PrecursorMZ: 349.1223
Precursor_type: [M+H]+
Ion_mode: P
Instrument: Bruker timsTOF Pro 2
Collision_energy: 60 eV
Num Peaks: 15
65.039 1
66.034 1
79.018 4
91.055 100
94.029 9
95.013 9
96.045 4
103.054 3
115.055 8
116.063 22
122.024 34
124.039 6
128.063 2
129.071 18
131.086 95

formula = C17H20N2O4S
smiles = CS(=O)(=O)NCc1ccc(C(=O)NC2CCCc3ccccc32)o1
